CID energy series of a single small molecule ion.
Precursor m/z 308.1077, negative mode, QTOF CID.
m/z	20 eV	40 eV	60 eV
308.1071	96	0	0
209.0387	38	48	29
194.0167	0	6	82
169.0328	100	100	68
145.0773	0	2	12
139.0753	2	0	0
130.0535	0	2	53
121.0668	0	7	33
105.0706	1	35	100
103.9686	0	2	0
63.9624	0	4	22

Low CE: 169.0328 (C8H9O2S-) most intense. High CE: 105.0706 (C8H9-) most intense.
The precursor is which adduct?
[M-H]-
Determine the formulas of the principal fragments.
169.0328 C8H9O2S-, 105.0706 C8H9-, 63.9624 O2S-
Top-ranked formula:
C14H19N3O3S
Structure, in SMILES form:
CCc1ccc(S(=O)(=O)Nc2noc(C(C)(C)C)n2)cc1
